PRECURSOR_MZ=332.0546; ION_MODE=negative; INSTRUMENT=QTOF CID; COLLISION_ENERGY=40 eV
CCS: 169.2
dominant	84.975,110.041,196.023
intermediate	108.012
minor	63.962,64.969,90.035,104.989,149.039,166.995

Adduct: [M-H]-
Neutral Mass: 333.0617
Precursor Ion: C12H15FN3O3S2-
Fragments: 110.041 C6H5FN-; 108.012 C2H6NO2S-; 84.975 C3HOS-
Formula: C12H16FN3O3S2
Groups: amide; sulfonamide; thioether; benzene ring; aryl fluoride
Smiles: C1SCC(C(=O)Nc2cccc(F)c2)N1S(=O)(=O)N(C)C
